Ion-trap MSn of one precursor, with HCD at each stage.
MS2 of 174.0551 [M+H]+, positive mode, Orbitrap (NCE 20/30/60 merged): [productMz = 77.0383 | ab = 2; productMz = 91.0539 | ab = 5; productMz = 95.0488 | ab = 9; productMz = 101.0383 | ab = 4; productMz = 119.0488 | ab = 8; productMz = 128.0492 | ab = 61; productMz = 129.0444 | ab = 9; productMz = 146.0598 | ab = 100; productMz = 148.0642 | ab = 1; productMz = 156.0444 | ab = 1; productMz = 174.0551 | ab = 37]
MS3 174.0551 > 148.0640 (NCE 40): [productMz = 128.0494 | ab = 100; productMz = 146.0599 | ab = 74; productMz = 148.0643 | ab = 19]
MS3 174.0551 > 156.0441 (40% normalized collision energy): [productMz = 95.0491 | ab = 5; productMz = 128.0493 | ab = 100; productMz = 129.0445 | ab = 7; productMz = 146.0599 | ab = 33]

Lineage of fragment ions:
C10H8NO2+ -(H2O)-> C10H6NO+
Top-ranked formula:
C10H7NO2
Predicted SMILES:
O=C(O)c1nccc2ccccc12
Identified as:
Isoquinoline-1-carboxylic acid
